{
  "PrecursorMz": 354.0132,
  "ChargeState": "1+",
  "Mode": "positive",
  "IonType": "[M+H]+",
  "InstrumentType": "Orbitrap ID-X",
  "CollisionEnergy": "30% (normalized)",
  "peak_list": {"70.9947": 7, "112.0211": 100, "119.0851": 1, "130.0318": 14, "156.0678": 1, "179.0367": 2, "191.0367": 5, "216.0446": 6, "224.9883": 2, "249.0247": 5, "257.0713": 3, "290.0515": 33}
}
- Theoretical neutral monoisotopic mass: 353.0059
- Precursor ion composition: C14H13ClN3O2S2+
- Which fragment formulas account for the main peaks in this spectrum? 112.0211 C5H6NS+
- Give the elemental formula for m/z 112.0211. C5H6NS+
- Assign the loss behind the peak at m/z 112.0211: C9H7ClN2O2S
- So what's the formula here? C14H12ClN3O2S2
- Ring/double-bond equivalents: 10
- Which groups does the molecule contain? sulfone; benzene ring; imidazole; thiazole; aryl chloride
- In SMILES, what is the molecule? Cc1nc(CS(=O)(=O)c2nccn2-c2cccc(Cl)c2)cs1
